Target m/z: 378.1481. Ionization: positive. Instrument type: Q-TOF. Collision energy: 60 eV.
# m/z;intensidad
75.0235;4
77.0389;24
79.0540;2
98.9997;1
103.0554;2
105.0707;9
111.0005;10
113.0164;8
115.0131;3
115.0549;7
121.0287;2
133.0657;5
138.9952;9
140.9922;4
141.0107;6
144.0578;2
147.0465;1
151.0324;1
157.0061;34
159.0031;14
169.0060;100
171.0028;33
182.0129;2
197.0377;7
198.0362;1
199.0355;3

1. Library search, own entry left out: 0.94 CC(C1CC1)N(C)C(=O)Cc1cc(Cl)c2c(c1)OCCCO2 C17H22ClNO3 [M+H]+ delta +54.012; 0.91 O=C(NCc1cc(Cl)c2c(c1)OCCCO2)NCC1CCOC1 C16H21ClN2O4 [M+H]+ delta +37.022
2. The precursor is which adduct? [M+H]+
3. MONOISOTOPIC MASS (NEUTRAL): 377.1394
4. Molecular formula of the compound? C20H24ClNO4
5. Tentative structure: COc1ccc(CCNCc2cc(Cl)c3c(c2)OCCCO3)cc1OC
6. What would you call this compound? [(9-chloro-3,4-dihydro-2H-1,5-benzodioxepin-7-yl)methyl][2-(3,4-dimethoxyphenyl)ethyl]amine
